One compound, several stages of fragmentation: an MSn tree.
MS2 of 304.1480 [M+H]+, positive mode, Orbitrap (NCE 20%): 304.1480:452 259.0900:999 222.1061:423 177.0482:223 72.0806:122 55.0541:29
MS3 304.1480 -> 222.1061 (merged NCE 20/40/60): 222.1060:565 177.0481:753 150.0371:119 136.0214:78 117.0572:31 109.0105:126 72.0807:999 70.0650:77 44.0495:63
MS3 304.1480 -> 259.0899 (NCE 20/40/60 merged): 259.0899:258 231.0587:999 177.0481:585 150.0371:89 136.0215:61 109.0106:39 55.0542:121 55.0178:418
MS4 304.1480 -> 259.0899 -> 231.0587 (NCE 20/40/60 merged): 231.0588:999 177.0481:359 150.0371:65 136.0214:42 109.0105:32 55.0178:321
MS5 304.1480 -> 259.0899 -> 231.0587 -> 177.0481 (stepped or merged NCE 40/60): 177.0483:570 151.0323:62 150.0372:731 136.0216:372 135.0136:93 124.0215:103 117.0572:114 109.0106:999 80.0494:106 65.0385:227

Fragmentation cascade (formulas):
C16H22N3OS+ -(C5H6O)-> C11H16N3S+
C16H22N3OS+ -(C2H7N)-> C14H15N2OS+ -(C2H4)-> C12H11N2OS+ -(C3H2O)-> C9H9N2S+
Neutral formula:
C16H21N3OS
2D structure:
CN(C)CCN(C(=O)C1CCC1)c1nc2ccccc2s1
